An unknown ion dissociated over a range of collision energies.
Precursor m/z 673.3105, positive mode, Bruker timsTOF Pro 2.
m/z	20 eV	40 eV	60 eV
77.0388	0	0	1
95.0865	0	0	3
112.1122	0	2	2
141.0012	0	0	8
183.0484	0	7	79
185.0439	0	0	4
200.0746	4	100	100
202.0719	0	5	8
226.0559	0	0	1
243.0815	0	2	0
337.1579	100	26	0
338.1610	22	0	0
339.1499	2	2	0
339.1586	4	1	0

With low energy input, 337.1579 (C17H25N2O3S+) is the prominent product ion; with high energy input, 200.0746 (C9H14NO2S+) is.
ADDUCT: [2M+H]+
FRAGMENTS: 337.1579 C17H25N2O3S+, 200.0746 C9H14NO2S+, 183.0484 C9H11O2S+
FORMULA: C17H24N2O3S
SMILES: O=C(NCCCS(=O)(=O)c1ccccc1)NC1CC2CCC1C2
